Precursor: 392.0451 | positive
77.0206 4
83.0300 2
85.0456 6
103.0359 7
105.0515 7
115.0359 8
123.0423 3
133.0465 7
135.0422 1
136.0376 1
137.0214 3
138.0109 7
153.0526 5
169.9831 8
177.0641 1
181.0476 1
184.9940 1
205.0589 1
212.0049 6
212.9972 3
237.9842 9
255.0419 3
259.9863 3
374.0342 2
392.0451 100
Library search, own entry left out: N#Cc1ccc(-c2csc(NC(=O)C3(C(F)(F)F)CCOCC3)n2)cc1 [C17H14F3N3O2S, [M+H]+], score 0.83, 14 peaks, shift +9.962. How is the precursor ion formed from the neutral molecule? [M+H]+. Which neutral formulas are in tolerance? C12H8F3N5O7 (+0.6 ppm), C15H13ClF3N3O2S (+2.3 ppm), C10H13F4N5O3S2 (-4.5 ppm); 196 CHNOPSFCl formulas within 10 ppm. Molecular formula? C15H13ClF3N3O2S. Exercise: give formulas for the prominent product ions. 237.9842 C9H5ClN3OS+; 133.0465 C6H7F2O+; 115.0359 C6H5F2+; 105.0515 C5H7F2+; 103.0359 C5H5F2+. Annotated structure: O=C(Nc1nc(-c2ccccc2Cl)ns1)C1(C(F)(F)F)CCOCC1. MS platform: Bruker timsTOF Pro 2. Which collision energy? 20/40/60 eV combined. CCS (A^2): 182.2.
